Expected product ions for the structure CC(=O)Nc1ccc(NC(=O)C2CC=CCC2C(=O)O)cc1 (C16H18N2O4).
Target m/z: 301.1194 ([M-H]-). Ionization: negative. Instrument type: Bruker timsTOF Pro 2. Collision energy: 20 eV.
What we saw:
major, above 30% of base peak | 149.072, 151.040, 257.130, 301.120
moderate, 5-30% | 107.051, 175.052, 283.110
minor, below 5% | 133.030, 255.114
